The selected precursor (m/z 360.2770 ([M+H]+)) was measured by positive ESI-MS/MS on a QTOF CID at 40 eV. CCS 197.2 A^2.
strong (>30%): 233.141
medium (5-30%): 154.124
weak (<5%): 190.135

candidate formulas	C17H34FN5O2 (+0.2 ppm), C20H33N5O (+3.4 ppm), C12H32F3N9 (-9.9 ppm); 9 CHNOPSFCl formulas within 10 ppm
formula	C20H33N5O
fragments	233.141 C12H17N4O+; 190.135 C11H16N3+; 154.124 C9H16NO+
smiles	N1(C(=O)NC2CCN(c3cc(CC)ncn3)CC2)CCCCCC1CC
name	2-ethyl-N-[1-(6-ethylpyrimidin-4-yl)piperidin-4-yl]azepane-1-carboxamide
